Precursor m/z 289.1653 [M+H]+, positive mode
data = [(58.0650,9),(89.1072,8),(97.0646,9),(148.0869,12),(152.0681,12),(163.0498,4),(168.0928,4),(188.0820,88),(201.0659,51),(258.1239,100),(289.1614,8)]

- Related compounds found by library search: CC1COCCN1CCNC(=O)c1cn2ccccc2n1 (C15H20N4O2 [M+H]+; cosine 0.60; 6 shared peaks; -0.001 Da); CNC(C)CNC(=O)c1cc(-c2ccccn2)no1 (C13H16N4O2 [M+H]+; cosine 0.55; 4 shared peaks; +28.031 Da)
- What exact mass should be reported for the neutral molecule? 288.1586
- Suggest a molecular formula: C15H20N4O2
- Connectivity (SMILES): CNCCN(C)C(=O)c1cn[nH]c1-c1ccc(OC)cc1
- Instrument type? Orbitrap ID-X
- CE: 30% (normalized)
